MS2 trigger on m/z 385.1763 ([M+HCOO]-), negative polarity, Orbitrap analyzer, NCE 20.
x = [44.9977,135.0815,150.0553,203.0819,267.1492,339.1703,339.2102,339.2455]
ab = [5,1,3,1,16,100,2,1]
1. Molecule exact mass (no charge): 340.1787
2. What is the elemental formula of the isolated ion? C21H25N2O5-
3. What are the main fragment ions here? 339.1703 C20H23N2O3-, 267.1492 C17H19N2O-
4. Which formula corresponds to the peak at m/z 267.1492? C17H19N2O-
5. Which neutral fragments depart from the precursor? CH2O2 (formic acid from the adduct) to 339.1703
6. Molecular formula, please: C20H24N2O3
7. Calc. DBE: 10
8. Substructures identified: amide; benzene ring
9. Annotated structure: c1(OC(C)C(=O)Nc2cccc(NC(C)=O)c2)ccc(C(C)C)cc1
